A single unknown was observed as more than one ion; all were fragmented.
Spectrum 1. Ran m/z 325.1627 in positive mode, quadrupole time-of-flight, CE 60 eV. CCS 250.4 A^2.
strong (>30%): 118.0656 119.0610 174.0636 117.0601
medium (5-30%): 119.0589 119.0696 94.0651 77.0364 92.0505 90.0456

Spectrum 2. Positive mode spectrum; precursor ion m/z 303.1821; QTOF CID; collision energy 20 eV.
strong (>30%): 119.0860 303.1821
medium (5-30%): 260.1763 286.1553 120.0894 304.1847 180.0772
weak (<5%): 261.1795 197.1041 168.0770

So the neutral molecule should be 302.1735 from 325.1627 as [M+Na]+; 302.1748 from 303.1821 as [M+H]+.
FORMULA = C16H22N4O2
FRAGMENTS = from the [M+Na]+ precursor, 174.0636 C7H9N3NaO+; 119.0610 C7H7N2+; 119.0589 C5H8N2Na+; 118.0656 C8H8N+; 90.0456 C7H6+
SMILES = CCc1ccccc1CNC(=O)Nc1ccn(CCOC)n1
